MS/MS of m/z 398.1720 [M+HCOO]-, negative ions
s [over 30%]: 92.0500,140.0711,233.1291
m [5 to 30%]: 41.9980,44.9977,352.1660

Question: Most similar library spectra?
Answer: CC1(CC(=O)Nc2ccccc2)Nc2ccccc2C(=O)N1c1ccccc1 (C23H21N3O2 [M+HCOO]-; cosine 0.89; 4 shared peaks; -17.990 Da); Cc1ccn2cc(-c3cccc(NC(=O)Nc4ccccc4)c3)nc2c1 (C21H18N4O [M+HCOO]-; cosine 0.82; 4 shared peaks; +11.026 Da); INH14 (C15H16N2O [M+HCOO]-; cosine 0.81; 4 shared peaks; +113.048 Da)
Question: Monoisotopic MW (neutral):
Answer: 353.1739
Question: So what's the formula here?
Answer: C20H23N3O3
Question: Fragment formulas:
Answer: 352.1660 C20H22N3O3-, 233.1291 C13H17N2O2-, 140.0711 C7H10NO2-, 92.0500 C6H6N-, 41.9980 CNO-
Question: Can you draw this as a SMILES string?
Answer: O=C(Nc1ccccc1)NC1CCCC(OC(=O)Nc2ccccc2)C1
Question: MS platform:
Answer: Orbitrap ID-X
Question: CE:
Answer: merged NCE 15/20/60
